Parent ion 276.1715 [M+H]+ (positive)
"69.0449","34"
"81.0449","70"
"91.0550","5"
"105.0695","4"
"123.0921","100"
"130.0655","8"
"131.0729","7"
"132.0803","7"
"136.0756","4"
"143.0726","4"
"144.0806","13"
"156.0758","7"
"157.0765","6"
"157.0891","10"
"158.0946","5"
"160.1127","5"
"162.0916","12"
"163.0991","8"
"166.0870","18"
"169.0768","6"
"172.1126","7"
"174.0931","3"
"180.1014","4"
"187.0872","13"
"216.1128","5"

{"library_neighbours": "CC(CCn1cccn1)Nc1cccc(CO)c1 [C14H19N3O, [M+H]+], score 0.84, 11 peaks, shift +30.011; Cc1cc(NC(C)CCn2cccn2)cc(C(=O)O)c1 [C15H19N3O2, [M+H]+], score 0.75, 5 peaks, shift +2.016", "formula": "C15H21N3O2", "fragments": "166.0870 C9H12NO2+, 144.0806 C10H10N+, 123.0921 C7H11N2+, 81.0449 C4H5N2+, 69.0449 C3H5N2+", "groups": "alcohol; aniline nitrogen; benzene ring; pyrazole", "smiles": "CC(CCn1cccn1)Nc1cc(CO)cc(CO)c1", "instrument": "Bruker timsTOF Pro 2", "collision_energy": "40 eV", "ccs": "167.8"}
